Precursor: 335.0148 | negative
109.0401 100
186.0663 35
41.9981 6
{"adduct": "[M-H]-", "neutral_mass": "336.0222", "formula": "C13H13BrN4O2", "diagnostic_ions": "41.9981 = cyanate", "smiles": "Cc1ccc(=O)n(CCNC(=O)c2cncc(Br)c2)n1", "instrument": "Orbitrap ID-X", "collision_energy": "NCE 30"}
